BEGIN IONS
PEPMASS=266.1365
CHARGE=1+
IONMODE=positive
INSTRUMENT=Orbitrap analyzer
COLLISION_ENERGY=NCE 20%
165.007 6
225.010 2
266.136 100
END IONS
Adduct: [M+Na]+
Formula: C12H21NO4
Class: Fatty Acyls / Fatty acids and conjugates
Groups: carboxylic acid; amide; ketone
Smiles: CC(=O)NC(C)C(=O)CCCCC(C)C(=O)O
